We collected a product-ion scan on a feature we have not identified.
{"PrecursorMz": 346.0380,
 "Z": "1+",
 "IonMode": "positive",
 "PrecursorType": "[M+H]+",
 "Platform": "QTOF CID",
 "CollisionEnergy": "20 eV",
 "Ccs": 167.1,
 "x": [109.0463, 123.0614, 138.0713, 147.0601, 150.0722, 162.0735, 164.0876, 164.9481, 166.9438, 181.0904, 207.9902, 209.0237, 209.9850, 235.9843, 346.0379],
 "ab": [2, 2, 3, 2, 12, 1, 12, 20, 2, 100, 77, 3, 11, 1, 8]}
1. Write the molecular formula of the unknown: C14H13F2NO3S2
2. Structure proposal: O=S(=O)(c1sccc1F)N1CCOCC1c1cccc(F)c1
